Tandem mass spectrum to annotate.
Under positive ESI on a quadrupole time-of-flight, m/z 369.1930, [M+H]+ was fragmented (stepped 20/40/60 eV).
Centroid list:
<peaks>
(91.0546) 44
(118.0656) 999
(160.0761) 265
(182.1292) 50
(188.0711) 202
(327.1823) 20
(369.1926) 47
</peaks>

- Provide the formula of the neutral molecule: C20H24N4O3
- Proposed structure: CC(=O)N1c2ccccc2CC1C(=O)N1CCN(Cc2cc(C)no2)CC1
